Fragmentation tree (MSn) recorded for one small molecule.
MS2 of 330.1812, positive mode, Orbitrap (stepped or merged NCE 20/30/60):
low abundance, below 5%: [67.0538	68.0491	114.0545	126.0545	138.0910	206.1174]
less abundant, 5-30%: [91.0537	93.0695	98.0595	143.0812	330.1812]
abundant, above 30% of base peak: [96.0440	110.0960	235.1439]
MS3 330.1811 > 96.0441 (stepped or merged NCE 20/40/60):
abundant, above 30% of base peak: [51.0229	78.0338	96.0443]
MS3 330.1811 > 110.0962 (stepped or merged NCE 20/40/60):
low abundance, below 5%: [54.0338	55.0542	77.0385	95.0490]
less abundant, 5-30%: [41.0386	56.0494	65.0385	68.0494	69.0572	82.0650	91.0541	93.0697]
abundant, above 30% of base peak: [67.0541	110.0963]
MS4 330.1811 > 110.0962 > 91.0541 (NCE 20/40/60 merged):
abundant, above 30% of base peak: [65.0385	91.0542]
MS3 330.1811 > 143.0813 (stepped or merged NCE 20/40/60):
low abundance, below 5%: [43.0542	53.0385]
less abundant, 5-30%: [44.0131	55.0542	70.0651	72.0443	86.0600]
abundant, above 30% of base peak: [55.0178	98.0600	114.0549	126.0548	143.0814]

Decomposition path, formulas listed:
C18H24N3O3+ -(C13H18N2O2)-> C5H6NO+
C18H24N3O3+ -(C11H12N2O3)-> C7H12N+ -(H5N)-> C7H7+
C18H24N3O3+ -(C12H13NO)-> C6H11N2O2+
- Note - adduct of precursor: [M+H]+
- MolecularFormula: C18H23N3O3
- Give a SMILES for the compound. c1cccc(OC2CC3CCC(C2)N3C(=O)C2CCC(=O)NC2)n1
